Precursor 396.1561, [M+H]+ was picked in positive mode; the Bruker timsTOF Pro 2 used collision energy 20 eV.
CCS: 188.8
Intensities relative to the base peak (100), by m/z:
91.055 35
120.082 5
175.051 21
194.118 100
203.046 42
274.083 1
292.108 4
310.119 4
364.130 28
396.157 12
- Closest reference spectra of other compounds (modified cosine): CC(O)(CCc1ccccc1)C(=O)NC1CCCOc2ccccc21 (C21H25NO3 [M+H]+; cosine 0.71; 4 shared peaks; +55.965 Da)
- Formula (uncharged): C21H21N3O5
- Write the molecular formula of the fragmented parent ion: C21H22N3O5+
- Write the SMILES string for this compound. c1ccc2[nH]c(=O)n(CC(=O)N(CCC(=O)OC)Cc3ccccc3)c(=O)c2c1
